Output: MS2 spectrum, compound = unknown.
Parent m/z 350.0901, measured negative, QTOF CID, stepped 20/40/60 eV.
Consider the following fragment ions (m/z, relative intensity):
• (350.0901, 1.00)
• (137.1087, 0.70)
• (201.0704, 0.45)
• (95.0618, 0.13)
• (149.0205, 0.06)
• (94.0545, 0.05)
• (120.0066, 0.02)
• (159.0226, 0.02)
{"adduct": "[M-H]-", "formula": "C12H16F3N5O2S", "groups": "aniline nitrogen, sulfonamide, pyrazole, trifluoromethyl", "smiles": "Cc1nn(C(C)C)c(C)c1S(=O)(=O)Nc1cc(C(F)(F)F)n[nH]1", "name": "3,5-dimethyl-1-(propan-2-yl)-N-[3-(trifluoromethyl)-1H-pyrazol-5-yl]-1H-pyrazole-4-sulfonamide"}
